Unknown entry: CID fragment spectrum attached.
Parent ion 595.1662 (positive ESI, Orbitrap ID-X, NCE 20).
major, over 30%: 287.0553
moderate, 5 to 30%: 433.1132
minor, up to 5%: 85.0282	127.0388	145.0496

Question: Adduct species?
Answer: [M+H]+
Question: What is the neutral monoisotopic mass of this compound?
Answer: 594.1585
Question: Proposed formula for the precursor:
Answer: C27H31O15+
Question: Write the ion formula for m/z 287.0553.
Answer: C15H11O6+
Question: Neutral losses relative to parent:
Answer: C6H10O5 (an anhydrohexose) to 433.1132
Question: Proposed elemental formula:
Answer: C27H30O15
Question: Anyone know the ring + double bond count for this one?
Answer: 13
Question: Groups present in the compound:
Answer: phenol; alcohol; glycoside; benzene ring
Question: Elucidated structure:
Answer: CC1OC(Oc2cc(O)c3c(=O)c(OC4OC(CO)C(O)C(O)C4O)c(-c4ccc(O)cc4)oc3c2)C(O)C(O)C1O
Question: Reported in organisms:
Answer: Vicia faba, Arabidopsis thaliana, Sinocrassula indica and 8 more
